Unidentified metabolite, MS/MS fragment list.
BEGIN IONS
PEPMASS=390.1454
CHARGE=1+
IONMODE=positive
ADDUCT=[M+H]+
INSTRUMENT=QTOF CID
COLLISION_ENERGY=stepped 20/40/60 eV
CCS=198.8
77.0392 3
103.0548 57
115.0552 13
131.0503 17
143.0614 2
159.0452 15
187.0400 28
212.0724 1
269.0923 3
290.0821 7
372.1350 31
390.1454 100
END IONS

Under [M+H]+, neutral M equals 390.1454 - 1.0073 = 389.1381 Da.
10 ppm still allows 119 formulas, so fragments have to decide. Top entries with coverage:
C15H19N9O2S -0.3 ppm, 100%
C22H19N3O4 +1.5 ppm, 100%
C12H17F2N9O4 +2.5 ppm, 100%
Rather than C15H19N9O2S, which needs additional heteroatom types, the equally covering C22H19N3O4 is selected (+1.5 ppm, RDBE 15).
Fragment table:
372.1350 C22H18N3O3+, loss of water (H2O)
187.0400 C11H7O3+, loss of C11H13N3O
159.0452 C10H7O2+, loss of C12H13N3O2
131.0503 C9H7O+, loss of C13H13N3O3
103.0548 C8H7+, loss of C14H13N3O4
We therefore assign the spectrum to Cc1ccc2oc(C(=O)Nc3c(C)n(C)n(-c4ccccc4)c3=O)cc(=O)c2c1, a compound of formula C22H19N3O4.
